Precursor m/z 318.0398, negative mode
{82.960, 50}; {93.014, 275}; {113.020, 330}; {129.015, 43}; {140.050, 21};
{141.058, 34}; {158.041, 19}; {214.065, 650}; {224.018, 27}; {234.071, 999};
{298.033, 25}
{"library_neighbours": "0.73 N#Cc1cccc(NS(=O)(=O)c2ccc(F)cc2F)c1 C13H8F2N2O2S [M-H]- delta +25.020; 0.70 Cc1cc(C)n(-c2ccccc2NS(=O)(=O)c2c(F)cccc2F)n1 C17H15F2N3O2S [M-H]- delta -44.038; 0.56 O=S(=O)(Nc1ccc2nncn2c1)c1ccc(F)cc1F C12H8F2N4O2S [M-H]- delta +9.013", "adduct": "[M-H]-", "neutral_mass": "319.0479", "formula": "C16H11F2NO2S", "fragments": "141.058 C10H7N-, 113.020 C6H3F2-, 93.014 C6H2F-", "smiles": "O=S(=O)(Nc1ccc2ccccc2c1)c1c(F)cccc1F", "instrument": "Orbitrap ID-X", "collision_energy": "NCE 60%"}
